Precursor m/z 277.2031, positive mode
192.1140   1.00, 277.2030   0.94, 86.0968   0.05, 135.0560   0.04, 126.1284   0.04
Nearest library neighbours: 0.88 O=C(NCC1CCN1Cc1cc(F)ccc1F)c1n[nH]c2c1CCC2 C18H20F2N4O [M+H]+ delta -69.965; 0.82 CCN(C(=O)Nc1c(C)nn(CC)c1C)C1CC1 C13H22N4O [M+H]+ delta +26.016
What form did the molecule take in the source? [M+H]+
Uncharged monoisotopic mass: 276.1950
Composition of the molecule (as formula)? C15H24N4O
Best-matching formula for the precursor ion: C15H25N4O+
Top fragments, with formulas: 192.1140 C10H14N3O+; 135.0560 C7H7N2O+; 86.0968 C5H12N+
Identify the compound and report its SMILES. Cc1ncc(C(=O)NC(C)CN2CCCCC2)c(C)n1
Which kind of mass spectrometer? Bruker timsTOF Pro 2
Which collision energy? 20 eV
Collision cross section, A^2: 169.9
